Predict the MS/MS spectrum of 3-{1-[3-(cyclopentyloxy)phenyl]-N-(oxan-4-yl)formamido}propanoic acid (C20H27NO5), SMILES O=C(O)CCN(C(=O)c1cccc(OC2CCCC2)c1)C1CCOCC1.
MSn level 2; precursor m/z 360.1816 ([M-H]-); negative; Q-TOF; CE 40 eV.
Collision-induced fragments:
large, over 30%:
161.098 288.161
medium, 5 to 30%:
92.027 218.082 219.090 220.098
